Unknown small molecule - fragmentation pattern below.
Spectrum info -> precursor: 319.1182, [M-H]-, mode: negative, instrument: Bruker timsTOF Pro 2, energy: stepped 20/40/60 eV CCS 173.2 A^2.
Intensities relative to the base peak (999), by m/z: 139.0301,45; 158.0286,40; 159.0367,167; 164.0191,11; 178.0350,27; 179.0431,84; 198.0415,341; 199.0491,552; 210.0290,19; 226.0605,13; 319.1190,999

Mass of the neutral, [M-H]- basis: 319.1182 + 1.0073 = 320.1255 Da
Candidate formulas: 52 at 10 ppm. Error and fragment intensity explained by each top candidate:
C11H21FN6S2 +0.5 ppm, 80%
C11H13FN10O -1.0 ppm, 89%
C16H15F3N4 +1.9 ppm, 100%
C8H22F2N6OS2 -3.1 ppm, 80%
Since C16H15F3N4 explains more fragment intensity than any rival, it was chosen (+1.9 ppm, RDBE 10).
Sub-formulas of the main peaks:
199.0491 C9H6F3N2-, loss of C7H8N2
198.0415 C9H5F3N2-, loss of C7H9N2
179.0431 C9H5F2N2-, loss of C7H9FN2
159.0367 C9H4FN2-, loss of C7H10F2N2
139.0301 C9H3N2-, loss of C7H11F3N2
Interpreted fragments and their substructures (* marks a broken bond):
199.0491 *Cc1nc2cc(C(F)(F)F)ccc2[nH]1
198.0415 *Cc1nc2cc(C(F)(F)F)ccc2[nH]1
Confirmed: c1cc2[nH]c(CN(C)Cc3ccncc3)nc2cc1C(F)(F)F (C16H15F3N4).
